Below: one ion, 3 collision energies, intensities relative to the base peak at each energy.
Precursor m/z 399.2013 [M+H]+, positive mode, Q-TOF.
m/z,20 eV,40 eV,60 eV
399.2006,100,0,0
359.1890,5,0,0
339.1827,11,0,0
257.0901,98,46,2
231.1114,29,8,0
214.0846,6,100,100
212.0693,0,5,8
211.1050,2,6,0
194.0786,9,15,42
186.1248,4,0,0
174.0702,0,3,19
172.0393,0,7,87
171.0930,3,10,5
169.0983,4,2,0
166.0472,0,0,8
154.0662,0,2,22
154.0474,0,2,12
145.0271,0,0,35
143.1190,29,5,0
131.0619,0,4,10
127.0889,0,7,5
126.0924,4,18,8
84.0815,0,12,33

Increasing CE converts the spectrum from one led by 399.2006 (C19H26F3N4O2+) to one led by 214.0846 (C11H11F3N+).
{"formula": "C19H25F3N4O2", "smiles": "CC(=O)N1CCC(NC(=O)NC2CCN(c3ccccc3C(F)(F)F)C2)CC1"}
